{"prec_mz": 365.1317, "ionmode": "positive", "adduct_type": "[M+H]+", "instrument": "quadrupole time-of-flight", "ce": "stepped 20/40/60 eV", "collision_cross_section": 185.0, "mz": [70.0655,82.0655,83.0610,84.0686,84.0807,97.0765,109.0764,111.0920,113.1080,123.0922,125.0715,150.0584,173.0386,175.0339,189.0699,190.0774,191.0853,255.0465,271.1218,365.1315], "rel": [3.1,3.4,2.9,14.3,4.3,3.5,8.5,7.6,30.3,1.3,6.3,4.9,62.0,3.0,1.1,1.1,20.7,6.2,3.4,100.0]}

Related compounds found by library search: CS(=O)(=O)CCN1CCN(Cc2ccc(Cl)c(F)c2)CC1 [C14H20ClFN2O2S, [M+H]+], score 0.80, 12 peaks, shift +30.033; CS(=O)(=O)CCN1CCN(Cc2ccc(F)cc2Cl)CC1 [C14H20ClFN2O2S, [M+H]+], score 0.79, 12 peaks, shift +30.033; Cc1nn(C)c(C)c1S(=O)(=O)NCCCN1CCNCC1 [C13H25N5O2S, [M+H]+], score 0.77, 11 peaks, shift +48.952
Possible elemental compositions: C13H24N4O4S2 (+1.4 ppm), C19H25O3PS (-4.9 ppm), C12H23ClF2N2O6 (+8.7 ppm); 113 CHNOPSFCl formulas within 10 ppm
Neutral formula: C13H24N4O4S2
Ion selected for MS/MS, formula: C13H25N4O4S2+
Q: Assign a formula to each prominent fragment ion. 191.0853 C7H15N2O2S+, 173.0386 C6H9N2O2S+, 113.1080 C6H13N2+
SMILES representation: Cc1nn(C)c(C)c1S(=O)(=O)N1CCN(CCS(C)(=O)=O)CC1
